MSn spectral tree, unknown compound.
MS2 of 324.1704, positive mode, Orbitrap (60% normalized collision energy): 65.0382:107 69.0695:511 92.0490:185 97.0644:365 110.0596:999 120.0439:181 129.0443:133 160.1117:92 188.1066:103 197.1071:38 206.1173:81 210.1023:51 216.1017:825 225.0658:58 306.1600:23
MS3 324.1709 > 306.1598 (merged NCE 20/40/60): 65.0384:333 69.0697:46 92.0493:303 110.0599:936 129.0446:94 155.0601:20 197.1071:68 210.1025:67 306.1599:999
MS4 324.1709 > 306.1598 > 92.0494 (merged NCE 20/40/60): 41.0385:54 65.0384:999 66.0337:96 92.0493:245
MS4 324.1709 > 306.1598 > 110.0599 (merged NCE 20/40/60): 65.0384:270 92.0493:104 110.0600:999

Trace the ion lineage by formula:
C19H22N3O2+ -(H2O)-> C19H20N3O+ -(C13H14N2O)-> C6H6N+
C19H22N3O2+ -(H2O)-> C19H20N3O+ -(C13H12N2)-> C6H8NO+
Anyone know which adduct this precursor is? [M+H]+
Candidate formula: C19H21N3O2
Resolved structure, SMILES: Cc1ccnc(NC(=O)c2cccc(NC(=O)C3CCCC3)c2)c1
